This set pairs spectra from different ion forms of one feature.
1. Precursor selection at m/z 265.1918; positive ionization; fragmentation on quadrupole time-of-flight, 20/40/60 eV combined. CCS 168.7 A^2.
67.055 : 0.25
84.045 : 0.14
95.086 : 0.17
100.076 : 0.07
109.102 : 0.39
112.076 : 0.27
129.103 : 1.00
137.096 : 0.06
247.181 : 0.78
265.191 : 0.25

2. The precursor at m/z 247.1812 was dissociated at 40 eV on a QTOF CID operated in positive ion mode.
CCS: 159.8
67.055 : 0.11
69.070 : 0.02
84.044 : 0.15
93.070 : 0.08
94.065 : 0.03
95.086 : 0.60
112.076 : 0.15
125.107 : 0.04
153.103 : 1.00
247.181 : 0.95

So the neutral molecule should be 264.1845 from 265.1918 as [M+H]+; 264.1845 from 247.1812 as [M+H-H2O]+.
1. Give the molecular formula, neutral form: C15H24N2O2
2. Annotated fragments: from the [M+H-H2O]+ precursor, 153.103 C8H13N2O+; 112.076 C6H10NO+; 95.086 C7H11+; 84.044 C4H6NO+; 67.055 C5H7+
3. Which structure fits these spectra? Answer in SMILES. C1(CC(=O)NCCC2CCC(=O)N2)CC2CCC1C2
4. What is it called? 2-{bicyclo[2.2.1]heptan-2-yl}-N-{2-[(2S)-5-oxopyrrolidin-2-yl]ethyl}acetamide
